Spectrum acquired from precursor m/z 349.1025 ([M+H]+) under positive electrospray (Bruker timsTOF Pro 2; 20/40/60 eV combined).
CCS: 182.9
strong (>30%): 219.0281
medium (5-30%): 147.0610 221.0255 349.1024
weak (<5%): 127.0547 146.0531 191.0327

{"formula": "C17H17FN2O3S", "smiles": "Cc1sc(C(=O)N2CCOC(C(N)=O)C2)cc1-c1ccc(F)cc1", "name": "4-[4-(4-fluorophenyl)-5-methylthiophene-2-carbonyl]morpholine-2-carboxamide"}
